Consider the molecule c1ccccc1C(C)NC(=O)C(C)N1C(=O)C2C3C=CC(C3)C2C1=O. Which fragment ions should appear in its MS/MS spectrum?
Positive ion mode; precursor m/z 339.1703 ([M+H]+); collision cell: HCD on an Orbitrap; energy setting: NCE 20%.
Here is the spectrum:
105.0697 ... 100 [C8H9+]
124.0398 ... 3 [C6H6NO2+]
169.0608 ... 18 [C7H9N2O3+]
190.0862 ... 50 [C11H12NO2+]
218.0813 ... 95 [C12H12NO3+]
235.1078 ... 61 [C12H15N2O3+]
273.1236 ... 5 [C15H17N2O3+]
339.1703 ... 7 [C20H23N2O3+]
